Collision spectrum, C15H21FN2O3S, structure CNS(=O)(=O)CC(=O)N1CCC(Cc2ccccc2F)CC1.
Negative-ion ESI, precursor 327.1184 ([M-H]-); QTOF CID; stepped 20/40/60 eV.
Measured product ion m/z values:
76.971|19;86.024|24;109.045|4;133.991|5;135.060|2;135.066|2;163.095|3;192.118|7;249.141|44;327.119|100
Ion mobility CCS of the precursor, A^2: 176.8
